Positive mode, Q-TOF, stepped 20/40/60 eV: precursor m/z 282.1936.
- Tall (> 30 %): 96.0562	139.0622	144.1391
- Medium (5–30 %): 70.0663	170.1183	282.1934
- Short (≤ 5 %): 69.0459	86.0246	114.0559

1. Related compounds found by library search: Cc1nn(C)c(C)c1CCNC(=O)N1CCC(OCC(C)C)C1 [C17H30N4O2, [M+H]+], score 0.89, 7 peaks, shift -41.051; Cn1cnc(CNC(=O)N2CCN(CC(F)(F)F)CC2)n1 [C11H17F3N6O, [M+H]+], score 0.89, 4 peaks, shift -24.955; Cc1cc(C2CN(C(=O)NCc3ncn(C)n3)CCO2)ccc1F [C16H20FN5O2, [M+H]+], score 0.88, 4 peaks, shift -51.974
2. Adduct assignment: [M+H]+
3. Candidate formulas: C12H28ClN3O2 (-2.4 ppm), C13H23N5O2 (+4.1 ppm), C8H24ClN9 (+7.1 ppm), C10H27N5O2S (-7.9 ppm), C12H27NO6 (+8.8 ppm); 8 CHNOPSFCl formulas within 10 ppm
4. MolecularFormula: C13H23N5O2
5. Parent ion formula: C13H24N5O2+
6. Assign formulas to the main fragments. 170.1183 C9H16NO2+, 144.1391 C8H18NO+, 139.0622 C5H7N4O+, 96.0562 C4H6N3+, 70.0663 C4H8N+
7. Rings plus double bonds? 5
8. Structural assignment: CC(C)COC1CCN(C(=O)NCc2ncn(C)n2)C1
